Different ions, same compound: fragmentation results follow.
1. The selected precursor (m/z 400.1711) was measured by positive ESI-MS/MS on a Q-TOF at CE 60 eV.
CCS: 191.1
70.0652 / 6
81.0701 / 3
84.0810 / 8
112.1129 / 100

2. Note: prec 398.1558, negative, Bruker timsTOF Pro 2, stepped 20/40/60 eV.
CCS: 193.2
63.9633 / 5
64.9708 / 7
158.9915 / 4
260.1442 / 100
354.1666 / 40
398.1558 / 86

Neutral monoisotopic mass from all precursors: 399.1638 from 400.1711 as [M+H]+, 399.1631 from 398.1558 as [M-H]-.
Formula	C18H26FN3O4S
Fragments	from the [M+H]+ precursor, 112.1129 C7H14N+, 84.0810 C5H10N+, 81.0701 C6H9+, 70.0652 C4H8N+
Smiles	Fc1cc(C(=O)O)cc(S(=O)(=O)N2CCN(CC3CCCCN3C)CC2)c1
Name	3-fluoro-5-({4-[(1-methylpiperidin-2-yl)methyl]piperazin-1-yl}sulfonyl)benzoic acid
